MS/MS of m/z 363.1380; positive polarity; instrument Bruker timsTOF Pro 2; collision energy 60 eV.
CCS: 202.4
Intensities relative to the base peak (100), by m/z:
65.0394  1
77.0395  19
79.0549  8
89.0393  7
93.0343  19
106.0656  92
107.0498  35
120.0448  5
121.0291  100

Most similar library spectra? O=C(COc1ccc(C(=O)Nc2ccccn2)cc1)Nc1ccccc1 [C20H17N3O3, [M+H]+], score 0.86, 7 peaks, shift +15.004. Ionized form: [M+H]+. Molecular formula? C18H22N2O4S. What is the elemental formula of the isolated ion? C18H23N2O4S+. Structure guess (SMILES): CC(C)COc1ccc(C(=O)NCc2ccc(S(N)(=O)=O)cc2)cc1.
